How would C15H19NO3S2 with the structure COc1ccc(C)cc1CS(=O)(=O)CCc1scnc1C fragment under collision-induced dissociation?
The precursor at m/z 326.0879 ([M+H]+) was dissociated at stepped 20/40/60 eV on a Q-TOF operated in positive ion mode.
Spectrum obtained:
1) 79.055 21 (C6H7+)
2) 99.014 33 (C4H5NS+)
3) 99.027 44
4) 105.071 85 (C8H9+)
5) 112.022 54 (C5H6NS+)
6) 126.038 999 (C6H8NS+)
7) 135.081 163 (C9H11O+)
8) 326.089 591 (C15H20NO3S2+)
Ion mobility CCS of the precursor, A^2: 175.6
